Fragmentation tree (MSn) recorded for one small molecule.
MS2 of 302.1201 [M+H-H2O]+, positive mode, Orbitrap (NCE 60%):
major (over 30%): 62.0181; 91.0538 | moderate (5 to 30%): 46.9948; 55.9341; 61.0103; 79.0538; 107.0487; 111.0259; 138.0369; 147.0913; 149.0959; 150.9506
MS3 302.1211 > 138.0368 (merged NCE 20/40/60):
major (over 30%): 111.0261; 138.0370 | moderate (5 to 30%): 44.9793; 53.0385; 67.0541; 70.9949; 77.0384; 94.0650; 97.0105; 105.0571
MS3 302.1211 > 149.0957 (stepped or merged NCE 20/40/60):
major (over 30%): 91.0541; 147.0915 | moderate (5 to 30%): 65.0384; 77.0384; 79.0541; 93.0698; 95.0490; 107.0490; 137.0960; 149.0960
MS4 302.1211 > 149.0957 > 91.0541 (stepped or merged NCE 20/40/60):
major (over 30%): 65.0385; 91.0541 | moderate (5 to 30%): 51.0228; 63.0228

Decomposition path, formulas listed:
C17H20NO2S+ -(C10H12O2)-> C7H8NS+
C17H20NO2S+ -(C7H7NOS)-> C10H13O+ -(C3H6O)-> C7H7+
formula	C17H21NO3S
smiles	CC(C)c1ccc(OCC(=O)NCC(O)c2cccs2)cc1
